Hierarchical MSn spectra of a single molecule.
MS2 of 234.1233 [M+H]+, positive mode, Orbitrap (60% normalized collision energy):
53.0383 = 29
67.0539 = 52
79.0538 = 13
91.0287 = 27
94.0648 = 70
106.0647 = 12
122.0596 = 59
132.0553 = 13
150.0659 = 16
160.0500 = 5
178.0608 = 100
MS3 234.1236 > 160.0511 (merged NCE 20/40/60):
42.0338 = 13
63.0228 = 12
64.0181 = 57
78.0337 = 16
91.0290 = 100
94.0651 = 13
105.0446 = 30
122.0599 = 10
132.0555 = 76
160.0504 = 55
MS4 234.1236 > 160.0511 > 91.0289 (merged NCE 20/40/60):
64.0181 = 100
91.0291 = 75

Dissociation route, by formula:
C12H16N3O2+ -(C4H10O)-> C8H6N3O+
1. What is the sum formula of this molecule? C12H15N3O2
2. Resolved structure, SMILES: c1(C)cc(C(=O)O)c2cnn(C(C)CC)c2n1
